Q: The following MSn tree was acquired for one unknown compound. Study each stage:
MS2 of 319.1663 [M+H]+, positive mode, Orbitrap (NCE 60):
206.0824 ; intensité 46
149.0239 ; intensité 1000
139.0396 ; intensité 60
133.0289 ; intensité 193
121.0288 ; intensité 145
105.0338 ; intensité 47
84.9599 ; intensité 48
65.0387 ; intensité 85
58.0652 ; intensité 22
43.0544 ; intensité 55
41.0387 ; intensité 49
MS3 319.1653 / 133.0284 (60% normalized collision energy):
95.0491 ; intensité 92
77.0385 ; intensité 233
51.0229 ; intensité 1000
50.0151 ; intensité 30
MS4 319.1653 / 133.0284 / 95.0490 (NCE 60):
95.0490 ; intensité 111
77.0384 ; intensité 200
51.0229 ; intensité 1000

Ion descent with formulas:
C17H23N2O4+, minus C9H18N2O2 gives C8H5O2+
formula: C17H22N2O4
smiles: CC(C)C(=O)N1CCCN(C(=O)c2cccc(C(=O)O)c2)CC1
